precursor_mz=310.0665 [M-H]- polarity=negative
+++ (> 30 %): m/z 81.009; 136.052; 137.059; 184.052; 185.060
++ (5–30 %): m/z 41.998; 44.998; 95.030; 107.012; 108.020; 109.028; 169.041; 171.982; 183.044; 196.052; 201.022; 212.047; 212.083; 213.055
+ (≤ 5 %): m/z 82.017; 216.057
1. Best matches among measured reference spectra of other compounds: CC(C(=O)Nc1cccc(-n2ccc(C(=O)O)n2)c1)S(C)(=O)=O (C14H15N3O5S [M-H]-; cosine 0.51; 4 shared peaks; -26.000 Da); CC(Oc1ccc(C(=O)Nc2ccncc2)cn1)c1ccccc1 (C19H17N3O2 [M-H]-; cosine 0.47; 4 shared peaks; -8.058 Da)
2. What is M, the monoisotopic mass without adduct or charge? 311.0740
3. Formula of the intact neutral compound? C13H14FN3O3S
4. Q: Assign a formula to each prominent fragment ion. 137.059 C6H7N3O-, 136.052 C6H6N3O-, 109.028 C4H3N3O-
5. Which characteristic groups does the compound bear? sulfonamide; benzene ring; pyrimidine; aryl fluoride
6. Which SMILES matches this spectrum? CCOc1ncc(NS(=O)(=O)Cc2ccccc2F)cn1
7. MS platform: Orbitrap ID-X
8. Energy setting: 60% (normalized)
